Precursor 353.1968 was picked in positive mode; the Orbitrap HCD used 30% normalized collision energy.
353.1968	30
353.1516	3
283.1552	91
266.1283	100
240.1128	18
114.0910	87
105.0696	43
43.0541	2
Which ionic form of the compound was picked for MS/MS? [M+H]+. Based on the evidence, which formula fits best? C20H24N4O2. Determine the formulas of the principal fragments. 283.1552 C16H19N4O+, 266.1283 C16H16N3O+, 240.1128 C14H14N3O+, 114.0910 C6H12NO+, 105.0696 C8H9+. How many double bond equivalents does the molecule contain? 11. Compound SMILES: Cc1cccc(Cn2c(=O)n(CCNC(=O)C(C)C)c3ncccc32)c1. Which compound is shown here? 2-METHYL-N-(2-{1-[(3-METHYLPHENYL)METHYL]-2-OXO-1H,2H,3H-IMIDAZO[4,5-B]PYRIDIN-3-YL}ETHYL)PROPANAMIDE.
